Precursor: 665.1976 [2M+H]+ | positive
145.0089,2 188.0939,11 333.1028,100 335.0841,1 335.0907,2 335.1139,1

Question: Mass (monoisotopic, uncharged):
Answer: 332.0943
Question: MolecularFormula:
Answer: C15H16N4O3S
Question: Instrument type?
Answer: Bruker timsTOF Pro 2
Question: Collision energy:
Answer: 40 eV
Question: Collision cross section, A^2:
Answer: 247.4
